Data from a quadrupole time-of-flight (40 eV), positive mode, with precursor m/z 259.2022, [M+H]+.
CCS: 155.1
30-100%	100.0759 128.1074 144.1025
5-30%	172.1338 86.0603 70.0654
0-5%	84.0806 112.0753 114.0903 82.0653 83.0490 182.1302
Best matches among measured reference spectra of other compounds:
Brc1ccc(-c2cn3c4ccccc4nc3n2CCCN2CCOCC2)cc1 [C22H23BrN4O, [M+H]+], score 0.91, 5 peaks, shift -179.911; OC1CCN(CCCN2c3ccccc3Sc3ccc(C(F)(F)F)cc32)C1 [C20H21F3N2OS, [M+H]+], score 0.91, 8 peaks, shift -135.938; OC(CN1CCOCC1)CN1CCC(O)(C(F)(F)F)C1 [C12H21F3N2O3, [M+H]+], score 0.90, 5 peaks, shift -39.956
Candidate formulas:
C13H26N2O3 (+2.2 ppm), C11H23FN6 (-7.4 ppm)
Neutral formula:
C13H26N2O3
Which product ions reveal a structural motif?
100.0759 = methylene-morpholinium, 70.0654 = pyrrolinium (proline/pyrrolidine immonium)
How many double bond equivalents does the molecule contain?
2
What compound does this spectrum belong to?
[(2S,4R)-4-methoxy-1-[3-(morpholin-4-yl)propyl]pyrrolidin-2-yl]methanol
Can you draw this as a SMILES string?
COC1CC(CO)N(CCCN2CCOCC2)C1
